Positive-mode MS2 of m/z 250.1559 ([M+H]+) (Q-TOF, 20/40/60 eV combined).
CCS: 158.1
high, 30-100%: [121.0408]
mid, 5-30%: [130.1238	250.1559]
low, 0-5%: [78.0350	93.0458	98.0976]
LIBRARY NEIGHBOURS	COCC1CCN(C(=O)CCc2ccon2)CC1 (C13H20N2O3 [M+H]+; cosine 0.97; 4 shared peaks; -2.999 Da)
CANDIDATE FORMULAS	C10H20FN3O3 (-1.0 ppm), C11H24NO3P (-3.0 ppm), C13H19N3O2 (+3.6 ppm), C8H20ClN7 (+7.0 ppm); 6 CHNOPSFCl formulas within 10 ppm
FORMULA	C13H19N3O2
NAME	3-(methoxymethyl)-N-(pyridin-3-yl)piperidine-1-carboxamide
SMILES	COCC1CCCN(C(=O)Nc2cccnc2)C1
